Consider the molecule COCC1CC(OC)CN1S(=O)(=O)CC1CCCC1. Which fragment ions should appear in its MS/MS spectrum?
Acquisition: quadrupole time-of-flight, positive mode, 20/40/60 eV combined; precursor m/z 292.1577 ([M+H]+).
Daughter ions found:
80.050 <10> [C5H6N+]
82.066 <38> [C5H8N+]
83.087 <23> [C6H11+]
97.065 <2> [C6H9O+]
98.061 <4> [C5H8NO+]
113.084 <21> [C6H11NO+]
114.092 <80> [C6H12NO+]
146.118 <100> [C7H16NO2+]
178.054 <6> [C6H12NO3S+]
196.170 <8>
228.197 <7>
260.132 <23> [C12H22NO3S+]
292.158 <10> [C13H26NO4S+]
CCS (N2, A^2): 163.2
